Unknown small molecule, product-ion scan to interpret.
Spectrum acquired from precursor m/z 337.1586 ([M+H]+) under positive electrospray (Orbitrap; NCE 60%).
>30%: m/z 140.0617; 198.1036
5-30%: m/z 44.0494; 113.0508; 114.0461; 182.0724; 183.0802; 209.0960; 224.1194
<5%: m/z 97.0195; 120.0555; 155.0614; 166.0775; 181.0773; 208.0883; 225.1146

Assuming [M+H]+, subtracting the adduct gives 337.1586 - 1.0073 = 336.1513 Da for the neutral.
5 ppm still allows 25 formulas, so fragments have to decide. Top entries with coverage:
C15H18F2N6O +0.9 ppm, 100%
C17H22ClFN4 -1.1 ppm, 100%
C12H19F3N6O2 -2.5 ppm, 98%
C13H23F2N4O2P -4.0 ppm, 92%
C11H25N6O2PS +4.7 ppm, 100%
Coverage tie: C15H18F2N6O and C17H22ClFN4. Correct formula C15H18F2N6O, mass error +0.9 ppm, RDBE 9.
So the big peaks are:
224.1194 C11H15FN3O+, loss of C4H4FN3
198.1036 C9H13FN3O+, loss of C6H6FN3
140.0617 C6H7FN3+, loss of C9H12FN3O
114.0461 C4H5FN3+, loss of C11H14FN3O
113.0508 C5H6FN2+, loss of C10H13FN4O
Identified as CC(C)c1nc(N2CCN(c3ncncc3F)CC2)[nH]c(=O)c1F (molecular formula C15H18F2N6O).
